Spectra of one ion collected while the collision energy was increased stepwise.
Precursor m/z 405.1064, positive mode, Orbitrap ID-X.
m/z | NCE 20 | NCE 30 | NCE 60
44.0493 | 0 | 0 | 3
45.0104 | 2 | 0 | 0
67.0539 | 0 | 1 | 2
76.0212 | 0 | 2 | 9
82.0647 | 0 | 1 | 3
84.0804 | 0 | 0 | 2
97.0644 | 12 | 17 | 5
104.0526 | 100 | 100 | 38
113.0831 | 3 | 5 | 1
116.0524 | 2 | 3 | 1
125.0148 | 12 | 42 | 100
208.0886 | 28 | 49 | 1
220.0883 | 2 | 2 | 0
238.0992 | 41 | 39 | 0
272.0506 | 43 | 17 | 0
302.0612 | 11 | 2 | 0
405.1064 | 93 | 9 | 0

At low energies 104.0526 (C4H10NS+) dominates the spectrum; 125.0148 (C7H6Cl+) does so at high energies.
- What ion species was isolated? [M+H]+
- Assign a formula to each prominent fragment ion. 302.0612 C13H17ClNO3S+; 272.0506 C12H15ClNO2S+; 125.0148 C7H6Cl+; 104.0526 C4H10NS+; 97.0644 C6H9O+
- So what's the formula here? C17H25ClN2O3S2
- In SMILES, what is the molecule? O=S(=O)(Cc1ccccc1Cl)NCC1(N2CCSCC2)CCOCC1
